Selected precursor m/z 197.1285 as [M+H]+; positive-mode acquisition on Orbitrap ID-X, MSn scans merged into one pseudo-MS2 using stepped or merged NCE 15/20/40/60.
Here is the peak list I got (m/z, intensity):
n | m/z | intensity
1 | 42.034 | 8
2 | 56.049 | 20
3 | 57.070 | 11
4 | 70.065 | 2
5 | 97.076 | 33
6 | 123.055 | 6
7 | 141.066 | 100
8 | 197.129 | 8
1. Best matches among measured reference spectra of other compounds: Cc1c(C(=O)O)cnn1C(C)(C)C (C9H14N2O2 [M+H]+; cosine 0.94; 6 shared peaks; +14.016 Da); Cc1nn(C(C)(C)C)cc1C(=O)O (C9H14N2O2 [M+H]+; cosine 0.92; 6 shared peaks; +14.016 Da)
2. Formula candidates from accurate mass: C10H16N2O2 (+0.2 ppm), C5H17ClN6 (+4.6 ppm)
3. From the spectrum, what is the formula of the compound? C10H16N2O2
4. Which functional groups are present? carboxylic acid; pyrazole
5. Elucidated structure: Cc1nn(C(C)(C)C)c(C)c1C(=O)O
